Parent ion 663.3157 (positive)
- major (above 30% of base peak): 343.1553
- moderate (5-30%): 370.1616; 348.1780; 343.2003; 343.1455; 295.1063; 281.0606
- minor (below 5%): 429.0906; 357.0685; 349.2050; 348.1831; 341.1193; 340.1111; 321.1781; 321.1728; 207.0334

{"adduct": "[2M+Na]+", "formula": "C19H20N4O", "instrument": "Bruker timsTOF Pro 2", "collision_energy": "20 eV", "ccs": "250.7"}
